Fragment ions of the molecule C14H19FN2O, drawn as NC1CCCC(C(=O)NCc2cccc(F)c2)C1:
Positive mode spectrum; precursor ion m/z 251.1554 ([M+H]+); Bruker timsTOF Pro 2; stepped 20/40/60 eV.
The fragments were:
79.055:20 81.071:67(C6H9+) 83.030:131 83.087:51(C6H11+) 98.097:36(C6H12N+) 109.046:999(C7H6F+) 126.072:178(C7H9FN+) 126.092:601(C7H12NO+) 234.130:158(C14H17FNO+) 251.156:398(C14H20FN2O+)
